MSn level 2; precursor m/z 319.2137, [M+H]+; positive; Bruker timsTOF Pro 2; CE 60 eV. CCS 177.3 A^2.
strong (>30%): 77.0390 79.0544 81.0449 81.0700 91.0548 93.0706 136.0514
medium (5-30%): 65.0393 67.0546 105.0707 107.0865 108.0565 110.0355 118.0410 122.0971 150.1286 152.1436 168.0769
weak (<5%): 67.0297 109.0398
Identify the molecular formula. C17H26N4O2
Which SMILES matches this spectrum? COCCn1ccc(NC(=O)N2CCCC3(CC=CCC3)C2)n1
